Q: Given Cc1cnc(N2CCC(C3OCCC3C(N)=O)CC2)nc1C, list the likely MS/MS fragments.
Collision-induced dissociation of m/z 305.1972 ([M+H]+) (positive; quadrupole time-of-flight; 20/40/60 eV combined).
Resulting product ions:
strong (>30%): 136.0875 305.1980
medium (5-30%): 107.0608 150.1030 288.1714
weak (<5%): 80.0506 91.0548 94.0658 124.0872 162.1031 188.1185 200.1186 202.1343
